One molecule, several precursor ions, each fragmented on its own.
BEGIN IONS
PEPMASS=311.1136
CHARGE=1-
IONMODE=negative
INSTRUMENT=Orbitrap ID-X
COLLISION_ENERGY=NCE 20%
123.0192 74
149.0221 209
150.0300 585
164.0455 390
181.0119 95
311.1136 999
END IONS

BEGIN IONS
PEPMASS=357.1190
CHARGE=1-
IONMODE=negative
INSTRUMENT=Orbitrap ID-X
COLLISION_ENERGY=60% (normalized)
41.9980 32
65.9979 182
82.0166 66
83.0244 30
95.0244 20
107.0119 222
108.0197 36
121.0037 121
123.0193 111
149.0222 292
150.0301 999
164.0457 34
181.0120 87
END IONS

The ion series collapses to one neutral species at 312.1209 from 311.1136 as [M-H]-, 312.1208 from 357.1190 as [M+HCOO]-.
Formula: C16H16N4O3
Fragments: from the [M-H]- precursor, 164.0455 C7H6N3O2-, 150.0300 C6H4N3O2-, 149.0221 C6H3N3O2-
Smiles: CCc1ccc(NC(=O)Cn2cnc3onc(C)c3c2=O)cc1
Name: N-(4-ETHYLPHENYL)-2-{3-METHYL-4-OXO-4H,5H-[1,2]OXAZOLO[5,4-D]PYRIMIDIN-5-YL}ACETAMIDE
